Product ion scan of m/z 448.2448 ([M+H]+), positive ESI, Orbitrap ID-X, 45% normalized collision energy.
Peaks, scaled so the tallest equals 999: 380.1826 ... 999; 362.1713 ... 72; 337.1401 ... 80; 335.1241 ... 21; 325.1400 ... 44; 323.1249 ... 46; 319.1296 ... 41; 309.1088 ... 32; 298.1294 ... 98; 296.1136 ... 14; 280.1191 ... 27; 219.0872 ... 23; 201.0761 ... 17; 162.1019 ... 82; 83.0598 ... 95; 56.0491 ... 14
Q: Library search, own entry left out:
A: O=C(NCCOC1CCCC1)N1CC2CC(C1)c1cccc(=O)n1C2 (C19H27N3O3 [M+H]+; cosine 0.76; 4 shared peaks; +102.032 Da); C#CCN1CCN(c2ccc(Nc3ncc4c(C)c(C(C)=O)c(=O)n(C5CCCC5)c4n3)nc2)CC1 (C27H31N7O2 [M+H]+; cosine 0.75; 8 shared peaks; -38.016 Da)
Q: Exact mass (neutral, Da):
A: 447.2383
Q: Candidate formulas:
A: C24H29N7O2 (-1.7 ppm), C17H34F4N5O2P (-2.5 ppm), C17H34N7O5P (+3.6 ppm), C15H38ClN7O4S (-4.3 ppm), C23H42ClNOS2 (-4.7 ppm); 60 CHNOPSFCl formulas within 5 ppm
Q: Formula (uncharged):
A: C24H29N7O2
Q: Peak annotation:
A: 380.1826 C19H22N7O2+; 362.1713 C19H20N7O+; 337.1401 C17H17N6O2+; 162.1019 C9H12N3+; 83.0598 C4H7N2+
Q: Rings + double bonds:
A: 14
Q: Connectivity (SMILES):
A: CC(=O)c1c(C)c2cnc(Nc3ccc(N4CCNCC4)cn3)nc2n(C2CCCC2)c1=O
Q: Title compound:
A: Palbociclib
